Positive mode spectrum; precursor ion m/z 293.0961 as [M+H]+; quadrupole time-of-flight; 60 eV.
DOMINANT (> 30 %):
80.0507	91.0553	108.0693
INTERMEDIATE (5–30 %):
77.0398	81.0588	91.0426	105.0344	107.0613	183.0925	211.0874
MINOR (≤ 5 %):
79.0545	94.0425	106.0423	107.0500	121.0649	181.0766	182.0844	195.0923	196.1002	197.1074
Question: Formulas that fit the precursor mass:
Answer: C14H16N2O3S (+2.3 ppm), C10H16N2O8 (-6.3 ppm), C16H14F2O3 (-7.8 ppm), C11H20N2O3S2 (-9.3 ppm); 46 CHNOPSFCl formulas within 10 ppm
Question: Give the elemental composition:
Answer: C14H16N2O3S
Question: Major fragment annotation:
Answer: 108.0693 C6H8N2+, 91.0553 C7H7+, 80.0507 C5H6N+
Question: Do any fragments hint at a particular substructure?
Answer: 77.0398 = phenyl
Question: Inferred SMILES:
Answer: O=S(=O)(Nc1ncccc1C)c1cc(C)ccc1OC
Question: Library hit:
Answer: 2-methoxy-5-methyl-N-(3-methylpyridin-2-yl)benzene-1-sulfonamide
